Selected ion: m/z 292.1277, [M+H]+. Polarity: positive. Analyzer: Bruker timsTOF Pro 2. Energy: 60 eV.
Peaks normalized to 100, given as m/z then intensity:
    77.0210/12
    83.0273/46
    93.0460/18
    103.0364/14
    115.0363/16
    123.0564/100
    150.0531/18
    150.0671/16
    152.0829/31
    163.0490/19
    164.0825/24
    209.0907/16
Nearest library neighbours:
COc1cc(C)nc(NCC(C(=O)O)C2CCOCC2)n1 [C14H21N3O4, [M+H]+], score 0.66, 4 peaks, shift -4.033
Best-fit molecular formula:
C12H16F3N3O2
Neutral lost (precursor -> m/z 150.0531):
C6H10N2O2
Please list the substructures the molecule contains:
alcohol, methoxy, piperidine, pyrimidine, trifluoromethyl
2D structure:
n1c(C)cc(OC)nc1N1CCC(O)(C(F)(F)F)CC1
